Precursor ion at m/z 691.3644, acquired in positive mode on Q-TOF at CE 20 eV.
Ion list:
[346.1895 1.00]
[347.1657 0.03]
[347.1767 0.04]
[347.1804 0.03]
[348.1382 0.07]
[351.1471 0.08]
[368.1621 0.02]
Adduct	[2M+H]+
Formula	C17H23N5O3
Rdbe	9
